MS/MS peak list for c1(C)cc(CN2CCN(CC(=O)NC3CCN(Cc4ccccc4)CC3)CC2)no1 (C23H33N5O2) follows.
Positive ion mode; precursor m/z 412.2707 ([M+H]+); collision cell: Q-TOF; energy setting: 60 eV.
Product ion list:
30-100%: [91.055 [C7H7+] 98.084 [C5H10N2+] 111.092 [C6H11N2+]]
5-30%: [82.065 [C5H8N+] 83.061 [C4H7N2+] 97.076 [C5H9N2+] 172.112 [C12H14N+]]
0-5%: [194.129 [C10H16N3O+]]
CCS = 213.1
